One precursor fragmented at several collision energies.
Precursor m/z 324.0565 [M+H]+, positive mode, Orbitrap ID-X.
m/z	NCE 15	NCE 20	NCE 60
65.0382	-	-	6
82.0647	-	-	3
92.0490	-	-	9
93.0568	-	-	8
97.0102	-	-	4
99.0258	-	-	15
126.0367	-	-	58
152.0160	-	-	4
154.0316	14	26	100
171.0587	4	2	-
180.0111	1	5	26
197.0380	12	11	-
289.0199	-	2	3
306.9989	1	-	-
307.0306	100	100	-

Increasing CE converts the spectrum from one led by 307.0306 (C14H12ClN2O2S+) to one led by 154.0316 (C7H8NOS+).
FRAGMENTS	307.0306 C14H12ClN2O2S+; 197.0380 C8H9N2O2S+; 180.0111 C8H6NO2S+; 154.0316 C7H8NOS+; 126.0367 C6H8NS+
FORMULA	C14H14ClN3O2S
SMILES	Cc1sc(NC(=O)Nc2ccc(Cl)cc2)c(C(N)=O)c1C
